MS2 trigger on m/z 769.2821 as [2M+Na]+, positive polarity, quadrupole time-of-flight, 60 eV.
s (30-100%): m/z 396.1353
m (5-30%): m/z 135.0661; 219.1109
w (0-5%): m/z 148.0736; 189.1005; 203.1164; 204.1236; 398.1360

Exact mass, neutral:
373.1460
Molecular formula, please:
C19H23N3O3S
Inferred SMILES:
c1ccc(S(=O)(=O)N2CCCC2CN(C(C)=O)C2CC2)c2ccncc12
Compound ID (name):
N-cyclopropyl-N-{[1-(isoquinoline-5-sulfonyl)pyrrolidin-2-yl]methyl}acetamide
